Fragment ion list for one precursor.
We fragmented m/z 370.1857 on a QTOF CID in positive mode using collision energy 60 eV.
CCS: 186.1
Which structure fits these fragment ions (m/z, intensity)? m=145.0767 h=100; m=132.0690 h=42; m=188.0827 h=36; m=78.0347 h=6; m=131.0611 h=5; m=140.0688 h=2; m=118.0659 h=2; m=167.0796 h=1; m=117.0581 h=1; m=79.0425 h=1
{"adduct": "[M+H]+", "neutral_mass": "369.1776", "precursor_ion": "C17H23F3N5O+", "formula": "C17H22F3N5O", "rdbe": "8", "groups": "tertiary amine, urea, pyridine, piperazine, imidazole, trifluoromethyl", "smiles": "CC(N1CCN(C(=O)NCCc2cn3ccccc3n2)CC1)C(F)(F)F"}
